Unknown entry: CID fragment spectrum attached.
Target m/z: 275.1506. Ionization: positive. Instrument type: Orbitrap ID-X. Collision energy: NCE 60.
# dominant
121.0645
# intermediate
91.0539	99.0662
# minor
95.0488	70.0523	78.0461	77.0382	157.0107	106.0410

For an [M+H]+ ion, the uncharged species has mass 275.1506 - 1.0073 = 274.1433 Da.
Formula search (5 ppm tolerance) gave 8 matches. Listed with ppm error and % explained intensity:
C6H20ClFN8O +0.2 ppm, 86%
C14H18N4O2 +1.3 ppm, 99%
C11H19FN4O3 -2.9 ppm, 99%
C12H23N2O3P -4.8 ppm, 93%
Coverage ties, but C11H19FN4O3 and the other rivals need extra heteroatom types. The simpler C14H18N4O2 is right (+1.3 ppm; RDBE 8).
Given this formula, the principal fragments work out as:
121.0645 C8H9O+, loss of C6H10N4O; methoxybenzyl
99.0662 C3H7N4+, loss of C11H12O2
95.0488 C6H7O+, loss of C8H12N4O
91.0539 C7H7+, loss of C7H12N4O2; benzyl/tropylium
Q: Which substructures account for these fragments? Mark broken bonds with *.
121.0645 *Cc1ccc(OC)cc1
99.0662 *Nc1cn(C)nn1
95.0488 *Oc1ccc(*)cc1
91.0539 *Cc1ccc(*)cc1
It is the C14H18N4O2 compound drawn as COc1ccc(CC(C)C(=O)Nc2cn(C)nn2)cc1.
